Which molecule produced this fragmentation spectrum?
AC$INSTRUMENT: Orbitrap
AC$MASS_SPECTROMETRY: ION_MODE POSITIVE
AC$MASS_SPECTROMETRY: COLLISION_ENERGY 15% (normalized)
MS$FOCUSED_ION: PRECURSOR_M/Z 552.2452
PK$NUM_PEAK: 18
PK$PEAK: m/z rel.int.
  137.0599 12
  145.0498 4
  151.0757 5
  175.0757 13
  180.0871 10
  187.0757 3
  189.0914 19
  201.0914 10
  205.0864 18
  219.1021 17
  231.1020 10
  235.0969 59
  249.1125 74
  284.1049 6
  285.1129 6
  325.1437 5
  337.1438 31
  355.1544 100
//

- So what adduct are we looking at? [M+NH4]+
- What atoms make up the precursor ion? C27H38NO11+
- Note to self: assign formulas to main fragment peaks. 355.1544 C21H23O5+; 249.1125 C14H17O4+; 235.0969 C13H15O4+
- Peak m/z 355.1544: C21H23O5+
- What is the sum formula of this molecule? C27H34O11
- In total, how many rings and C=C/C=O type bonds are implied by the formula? 11
- Assign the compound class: Lignans, neolignans and related compounds > Lignan glycosides
- Compound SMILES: c1cc(C2OCC3C(c4ccc(OC)c(OC)c4)OCC23)cc(OC)c1OC1OC(CO)C(O)C(O)C1O
- Compound: Phillyrin
- Family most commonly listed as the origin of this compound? Oleaceae
